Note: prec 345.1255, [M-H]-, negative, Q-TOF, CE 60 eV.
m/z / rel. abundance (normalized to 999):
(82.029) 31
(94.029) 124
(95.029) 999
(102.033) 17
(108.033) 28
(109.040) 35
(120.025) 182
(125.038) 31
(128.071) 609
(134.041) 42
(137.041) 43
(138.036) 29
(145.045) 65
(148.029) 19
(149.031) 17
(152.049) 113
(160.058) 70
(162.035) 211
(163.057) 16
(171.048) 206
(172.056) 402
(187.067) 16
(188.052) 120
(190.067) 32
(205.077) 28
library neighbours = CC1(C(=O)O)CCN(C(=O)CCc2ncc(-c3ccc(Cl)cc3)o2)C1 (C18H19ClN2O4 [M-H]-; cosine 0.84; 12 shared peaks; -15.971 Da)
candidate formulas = C15H24Cl2N4O (+0.2 ppm), C18H19FN2O4 (-0.3 ppm), C18H25ClF2S (-1.7 ppm), C18H22N2O3S (-6.8 ppm); 81 CHNOPSFCl formulas within 10 ppm
formula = C18H19FN2O4
precursor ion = C18H18FN2O4-
smiles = CC1(C(=O)O)CCN(C(=O)CCc2ncc(-c3ccc(F)cc3)o2)C1
